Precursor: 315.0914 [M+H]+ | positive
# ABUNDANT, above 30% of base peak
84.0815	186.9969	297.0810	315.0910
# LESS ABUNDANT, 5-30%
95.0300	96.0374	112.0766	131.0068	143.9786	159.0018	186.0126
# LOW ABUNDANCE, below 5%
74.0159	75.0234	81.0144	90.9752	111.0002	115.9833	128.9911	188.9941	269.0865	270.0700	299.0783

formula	C14H16ClFN2O3
precursor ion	C14H17ClFN2O3+
fragments	297.0810 C14H15ClFN2O2+, 186.9969 C8H5ClFO2+, 186.0126 C8H6ClFNO+, 159.0018 C7H5ClFO+, 143.9786 C6H2ClFO+, 96.0374 C6H5F+, 95.0300 C6H4F+, 84.0815 C5H10N+
groups	amide; lactam; methoxy; benzene ring; aryl fluoride; aryl chloride
smiles	COc1cc(Cl)c(F)c(C(=O)NC2CCCCNC2=O)c1
instrument	Bruker timsTOF Pro 2
collision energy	stepped 20/40/60 eV
ccs	169.9
